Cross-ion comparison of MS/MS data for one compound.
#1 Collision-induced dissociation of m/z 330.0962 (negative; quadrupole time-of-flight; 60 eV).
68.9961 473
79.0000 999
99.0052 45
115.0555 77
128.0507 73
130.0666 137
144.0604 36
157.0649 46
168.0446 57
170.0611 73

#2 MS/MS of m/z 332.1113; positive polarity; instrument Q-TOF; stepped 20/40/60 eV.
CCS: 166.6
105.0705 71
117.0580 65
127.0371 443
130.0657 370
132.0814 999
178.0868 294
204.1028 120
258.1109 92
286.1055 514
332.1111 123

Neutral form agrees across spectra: 331.1035 from 330.0962 as [M-H]-, 331.1040 from 332.1113 as [M+H]+.
Q: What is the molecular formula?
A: C15H16F3NO4
Q: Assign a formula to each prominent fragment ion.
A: from the [M-H]- precursor, 130.0666 C9H8N-; 128.0507 C9H6N-; 115.0555 C9H7-; 79.0000 C2HF2O-; 68.9961 CF3-
Q: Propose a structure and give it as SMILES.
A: OC(=O)C1Cc2ccccc2CN1C(=O)C(C)OCC(F)(F)F
Q: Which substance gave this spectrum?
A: 2-[2-(2,2,2-trifluoroethoxy)propanoyl]-1,2,3,4-tetrahydroisoquinoline-3-carboxylic acid
